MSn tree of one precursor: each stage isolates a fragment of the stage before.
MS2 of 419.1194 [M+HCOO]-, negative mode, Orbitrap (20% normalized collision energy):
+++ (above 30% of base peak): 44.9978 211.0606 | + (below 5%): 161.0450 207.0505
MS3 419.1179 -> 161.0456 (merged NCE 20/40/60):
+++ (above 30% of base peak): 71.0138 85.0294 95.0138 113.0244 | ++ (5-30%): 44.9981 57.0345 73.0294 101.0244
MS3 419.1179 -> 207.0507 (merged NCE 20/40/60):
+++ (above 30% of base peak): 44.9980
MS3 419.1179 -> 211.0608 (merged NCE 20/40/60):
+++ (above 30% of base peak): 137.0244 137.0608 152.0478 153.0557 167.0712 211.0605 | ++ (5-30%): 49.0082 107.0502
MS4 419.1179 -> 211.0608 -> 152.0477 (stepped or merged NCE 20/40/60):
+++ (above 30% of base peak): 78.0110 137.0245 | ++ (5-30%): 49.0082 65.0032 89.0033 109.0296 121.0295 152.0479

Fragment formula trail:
C17H23O12- -(C11H14O7)-> C6H9O5-
C17H23O12- -(C10H12O5)-> C7H11O7-
C17H23O12- -(C7H12O7)-> C10H11O5- -(C2H3O2)-> C8H8O3-
{"formula": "C16H22O10", "class": "Tannins / Hydrolyzable tannins", "smiles": "COc1cc(C(=O)OC2OC(CO)C(O)C(O)C2O)cc(OC)c1OC", "name": "C16H22O10"}
